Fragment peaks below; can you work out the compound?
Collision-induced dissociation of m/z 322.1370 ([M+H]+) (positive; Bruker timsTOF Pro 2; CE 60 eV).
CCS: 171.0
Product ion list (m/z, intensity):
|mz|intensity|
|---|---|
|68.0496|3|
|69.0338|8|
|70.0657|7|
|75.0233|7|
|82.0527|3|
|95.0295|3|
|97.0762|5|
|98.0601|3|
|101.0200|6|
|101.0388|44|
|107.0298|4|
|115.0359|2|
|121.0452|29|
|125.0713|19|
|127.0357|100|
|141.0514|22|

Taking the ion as [M+H]+, the neutral mass is 322.1370 - 1.0073 = 321.1297 Da.
Q: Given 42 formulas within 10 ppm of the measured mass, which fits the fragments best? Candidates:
C9H17F2N9S +0.5 ppm, 100%
C16H17F2N3O2 +2.6 ppm, 100%
C9H14F3N9O +7.4 ppm, 100%
C11H15F4N7 -8.7 ppm, 100%
While C16H17F2N3O2 and C11H15F4N7 explain an equal share of the peaks, the assignment goes to C16H17F2N3O2 (+2.6 ppm, RDBE 9).
So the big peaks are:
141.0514 C8H7F2+, loss of C8H11N3O2
127.0357 C7H5F2+, loss of C9H13N3O2
125.0713 C6H9N2O+, loss of C10H9F2NO
121.0452 C8H6F+, loss of C8H12FN3O2
101.0388 C8H5+, loss of C8H13F2N3O2
97.0762 C5H9N2+, loss of C11H9F2NO2
75.0233 C6H3+, loss of C10H15F2N3O2
70.0657 C4H8N+, loss of C12H10F2N2O2; pyrrolinium (proline/pyrrolidine immonium)
69.0338 C4H5O+, loss of C12H13F2N3O
Cleaved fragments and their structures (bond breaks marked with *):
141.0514 *CCc1ccc(F)cc1F
127.0357 *Cc1ccc(F)cc1F
70.0657 *C1CCN(*)C1
Structure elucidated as Cc1noc(C2CCN(C(=O)CCc3ccc(F)cc3F)C2)n1; its formula is C16H17F2N3O2.
